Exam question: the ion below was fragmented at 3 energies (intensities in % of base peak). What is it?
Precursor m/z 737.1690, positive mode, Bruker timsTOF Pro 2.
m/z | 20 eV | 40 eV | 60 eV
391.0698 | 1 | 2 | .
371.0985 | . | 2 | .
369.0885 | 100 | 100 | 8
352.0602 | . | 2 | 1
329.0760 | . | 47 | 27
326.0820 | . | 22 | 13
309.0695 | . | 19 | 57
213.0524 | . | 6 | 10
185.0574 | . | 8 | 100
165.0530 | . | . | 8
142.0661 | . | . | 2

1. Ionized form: [2M+H]+
2. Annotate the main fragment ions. 326.0820 C16H15F3NOS+; 309.0695 C17H13N2O2S+; 185.0574 C10H8F3+
3. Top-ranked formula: C17H15F3N2O2S
4. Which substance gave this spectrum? 5-methyl-4-{1-[3-(trifluoromethyl)phenyl]cyclopropaneamido}thiophene-2-carboxamide
5. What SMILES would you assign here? Cc1sc(C(N)=O)cc1NC(=O)C1(c2cccc(C(F)(F)F)c2)CC1
